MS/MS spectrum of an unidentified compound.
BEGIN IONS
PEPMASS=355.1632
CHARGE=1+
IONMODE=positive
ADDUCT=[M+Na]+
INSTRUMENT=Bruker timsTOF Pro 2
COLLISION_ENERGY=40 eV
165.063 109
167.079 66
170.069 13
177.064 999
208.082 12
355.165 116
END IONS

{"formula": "C18H24N2O4", "groups": "amide; methoxy; benzene ring; pyrrolidine", "smiles": "COC1CC(C(N)=O)N(C(=O)COc2ccc3c(c2)CCCC3)C1"}
